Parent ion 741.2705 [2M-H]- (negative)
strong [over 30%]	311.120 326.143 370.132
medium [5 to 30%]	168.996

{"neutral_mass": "371.1403", "formula": "C17H25NO6S", "smiles": "COc1ccc(CC(=O)O)cc1S(=O)(=O)N(C)C1CCC(OC)CC1", "instrument": "Bruker timsTOF Pro 2", "collision_energy": "stepped 20/40/60 eV", "ccs": "257.4"}
